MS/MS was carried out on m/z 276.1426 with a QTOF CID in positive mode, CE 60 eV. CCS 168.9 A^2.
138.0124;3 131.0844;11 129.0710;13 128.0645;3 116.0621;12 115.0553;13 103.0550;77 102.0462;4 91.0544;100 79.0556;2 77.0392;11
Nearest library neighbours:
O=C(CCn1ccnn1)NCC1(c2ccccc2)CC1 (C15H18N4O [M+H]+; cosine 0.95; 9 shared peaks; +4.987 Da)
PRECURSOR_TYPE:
[M+H-H2O]+
Computed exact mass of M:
293.1449
Elemental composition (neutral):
C16H23NO2S
For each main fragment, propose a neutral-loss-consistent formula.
129.0710 C10H9+, 116.0621 C9H8+, 115.0553 C9H7+, 103.0550 C8H7+, 91.0544 C7H7+
Detected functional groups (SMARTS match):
amide, alcohol, thioether, benzene ring
Structure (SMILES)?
CSCC(C)(O)CNC(=O)C1(c2ccccc2)CCC1
